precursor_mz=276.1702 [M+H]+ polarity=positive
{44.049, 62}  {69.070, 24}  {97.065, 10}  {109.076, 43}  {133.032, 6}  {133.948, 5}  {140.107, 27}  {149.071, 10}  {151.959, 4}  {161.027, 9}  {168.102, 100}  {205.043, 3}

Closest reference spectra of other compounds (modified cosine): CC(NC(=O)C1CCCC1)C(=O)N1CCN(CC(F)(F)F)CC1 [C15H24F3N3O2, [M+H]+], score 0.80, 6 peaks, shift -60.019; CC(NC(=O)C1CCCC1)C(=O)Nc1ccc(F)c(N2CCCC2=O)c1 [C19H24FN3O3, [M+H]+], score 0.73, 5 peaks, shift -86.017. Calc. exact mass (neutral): 275.1634. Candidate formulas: C15H21N3O2 (-1.6 ppm), C10H21F4N3O (+3.1 ppm), C8H21N9S (-4.1 ppm); 5 CHNOPSFCl formulas within 5 ppm. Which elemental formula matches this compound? C15H21N3O2. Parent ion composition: C15H22N3O2+. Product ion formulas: 168.102 C9H14NO2+, 109.076 C6H9N2+, 44.049 C2H6N+. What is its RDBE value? 7. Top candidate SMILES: c1c(C)ccnc1NC(=O)CN(C)C(=O)C1CCCC1. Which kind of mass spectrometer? Orbitrap ID-X. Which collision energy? NCE 30%.
